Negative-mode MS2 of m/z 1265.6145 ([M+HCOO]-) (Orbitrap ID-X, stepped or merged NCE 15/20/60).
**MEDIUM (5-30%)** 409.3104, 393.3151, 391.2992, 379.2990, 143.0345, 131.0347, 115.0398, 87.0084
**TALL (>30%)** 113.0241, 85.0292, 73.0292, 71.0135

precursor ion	C60H97O28-
formula	C59H96O26
class	Prenol lipids / Terpene glycosides
np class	Terpenoids / Triterpenoids / Oleanane triterpenoids
smiles	CC1OC(OC2C(O)COC(OC3C(C)OC(OC4C(OC(=O)C56CCC(C)(C)CC5C5=CCC7C8(C)CC(O)C(OC9OC(C)C(O)C(O)C9O)C(C)(CO)C8CCC7(C)C5(C)CC6O)OC(C)C(O)C4O)C(O)C3O)C2O)C(O)C(O)C1O
